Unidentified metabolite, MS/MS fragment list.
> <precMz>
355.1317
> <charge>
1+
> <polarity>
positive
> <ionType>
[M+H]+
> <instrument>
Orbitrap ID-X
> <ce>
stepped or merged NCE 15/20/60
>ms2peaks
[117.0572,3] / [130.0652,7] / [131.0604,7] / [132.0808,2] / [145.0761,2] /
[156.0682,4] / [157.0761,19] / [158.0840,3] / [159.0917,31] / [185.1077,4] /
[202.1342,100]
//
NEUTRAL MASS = 354.1247
PRECURSOR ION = C19H20ClN4O+
FORMULA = C19H19ClN4O
GROUPS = aniline nitrogen; urea; benzene ring; indole; piperazine; aryl chloride
SMILES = O=C(Nc1ccc(Cl)cc1)N1CCN(c2cccc3[nH]ccc23)CC1
